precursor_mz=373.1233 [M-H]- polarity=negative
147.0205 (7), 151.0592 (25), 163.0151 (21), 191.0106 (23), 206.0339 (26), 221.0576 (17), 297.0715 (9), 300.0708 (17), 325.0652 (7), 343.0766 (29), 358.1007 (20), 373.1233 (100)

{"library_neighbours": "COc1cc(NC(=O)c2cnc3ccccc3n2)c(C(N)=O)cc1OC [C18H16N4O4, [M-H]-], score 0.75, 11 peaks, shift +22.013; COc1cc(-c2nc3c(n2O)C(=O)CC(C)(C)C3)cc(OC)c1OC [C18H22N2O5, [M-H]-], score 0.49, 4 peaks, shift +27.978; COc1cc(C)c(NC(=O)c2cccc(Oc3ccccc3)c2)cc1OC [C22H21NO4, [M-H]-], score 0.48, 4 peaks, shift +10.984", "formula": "C19H22N2O4S", "rdbe": "10", "name": "N-(2-carbamoyl-4,5-dimethoxyphenyl)-4H,5H,6H,7H,8H-cyclohepta[b]thiophene-2-carboxamide", "smiles": "COc1cc(NC(=O)c2cc3c(s2)CCCCC3)c(C(N)=O)cc1OC", "instrument": "Bruker timsTOF Pro 2", "collision_energy": "stepped 20/40/60 eV", "ccs": "198.6"}
